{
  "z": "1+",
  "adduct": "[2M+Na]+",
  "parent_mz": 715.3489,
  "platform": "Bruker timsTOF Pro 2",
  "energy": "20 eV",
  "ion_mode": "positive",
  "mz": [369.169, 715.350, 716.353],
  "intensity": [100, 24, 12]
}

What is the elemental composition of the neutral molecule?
C21H22N4O
Peak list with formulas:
369.169 C21H22N4NaO+
rdbe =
13
